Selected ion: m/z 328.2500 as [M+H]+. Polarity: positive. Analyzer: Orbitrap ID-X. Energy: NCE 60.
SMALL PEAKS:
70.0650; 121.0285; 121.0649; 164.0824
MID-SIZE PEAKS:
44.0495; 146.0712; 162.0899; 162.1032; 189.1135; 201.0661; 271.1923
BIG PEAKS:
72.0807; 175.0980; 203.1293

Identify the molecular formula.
C19H29N5
Suggested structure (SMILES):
Cc1c(C)n(C2CCCC2)c2ncnc(N3CCCN(C)CC3)c12
